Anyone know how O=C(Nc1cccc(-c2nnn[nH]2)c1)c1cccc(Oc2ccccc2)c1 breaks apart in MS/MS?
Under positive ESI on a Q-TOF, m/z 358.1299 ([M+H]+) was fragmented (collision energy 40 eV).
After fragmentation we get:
m/z (Th): 90.034,115.054,117.045,132.056,141.070,153.070,160.051,168.057,169.065,197.060
I: 3,9,6,4,95,4,3,2,41,100
ion: C6H4N+,-,-,-,C11H9+,C12H9+,-,-,C12H9O+,C13H9O2+
Ion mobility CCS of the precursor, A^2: 195.1
